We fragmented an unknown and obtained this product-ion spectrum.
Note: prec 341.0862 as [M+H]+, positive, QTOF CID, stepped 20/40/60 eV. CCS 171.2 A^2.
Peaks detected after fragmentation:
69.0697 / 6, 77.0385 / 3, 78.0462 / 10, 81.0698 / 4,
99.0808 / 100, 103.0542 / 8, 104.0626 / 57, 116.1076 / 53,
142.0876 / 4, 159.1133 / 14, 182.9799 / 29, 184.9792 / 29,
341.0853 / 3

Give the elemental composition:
C15H21BrN2O2
Assigned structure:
c1(C(C)NC(=O)NCC2CCOCC2)ccc(Br)cc1
